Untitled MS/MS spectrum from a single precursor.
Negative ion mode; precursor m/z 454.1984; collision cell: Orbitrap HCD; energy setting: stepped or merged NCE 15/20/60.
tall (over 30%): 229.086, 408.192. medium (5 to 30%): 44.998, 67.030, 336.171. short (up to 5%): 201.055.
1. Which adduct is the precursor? [M+HCOO]-
2. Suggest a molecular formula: C23H27N3O4
3. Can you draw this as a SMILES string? Cc1c(OC(C)C(=O)NCCCn2ccnc2)ccc2c3c(c(=O)oc12)CCCC3
